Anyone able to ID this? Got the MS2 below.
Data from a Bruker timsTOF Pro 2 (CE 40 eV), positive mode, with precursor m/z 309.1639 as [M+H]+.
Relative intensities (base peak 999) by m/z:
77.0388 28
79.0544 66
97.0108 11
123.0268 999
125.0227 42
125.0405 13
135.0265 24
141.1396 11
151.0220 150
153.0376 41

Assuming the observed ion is [M+H]+, M is 309.1639 - 1.0073 = 308.1566 Da.
For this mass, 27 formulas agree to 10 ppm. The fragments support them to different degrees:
C16H24N2O2S +2.5 ppm, 96%
C11H25ClN6S +5.3 ppm, 20%
C9H21FN8OS +7.5 ppm, 84%
C11H22F2N6S -9.2 ppm, 80%
C13H20N6O3 -9.9 ppm, 12%
Formula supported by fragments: C16H24N2O2S, +2.5 ppm, RDBE 6.
Annotated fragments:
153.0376 C8H9OS+, loss of C8H16N2O
151.0220 C8H7OS+, loss of C8H18N2O
123.0268 C7H7S+, loss of C9H18N2O2
79.0544 C6H7+, loss of C10H18N2O2S
Cleaved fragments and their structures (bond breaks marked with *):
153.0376 *C(=O)c1sccc1C1CC1
151.0220 *C(=O)c1sccc1C1CC1
123.0268 *c1sccc1C1CC1
Assigned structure CC(C)(O)CN1CCN(C(=O)c2sccc2C2CC2)CC1; molecular formula C16H24N2O2S.
